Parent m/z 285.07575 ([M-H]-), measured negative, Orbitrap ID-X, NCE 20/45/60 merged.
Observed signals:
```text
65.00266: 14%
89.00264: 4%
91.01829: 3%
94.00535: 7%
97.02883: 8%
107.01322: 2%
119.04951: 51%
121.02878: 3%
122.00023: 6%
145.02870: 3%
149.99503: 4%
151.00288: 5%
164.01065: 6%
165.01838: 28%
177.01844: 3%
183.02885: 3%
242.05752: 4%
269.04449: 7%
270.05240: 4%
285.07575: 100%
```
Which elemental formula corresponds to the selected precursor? C16H13O5-. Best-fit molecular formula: C16H14O5. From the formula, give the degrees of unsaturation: 10. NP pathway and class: Shikimates and Phenylpropanoids > Flavonoids > Chalcones. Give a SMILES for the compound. O=C(C=Cc1ccc(O)cc1)c1c(O)cc(O)cc1OC. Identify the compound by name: Helichrysetin.
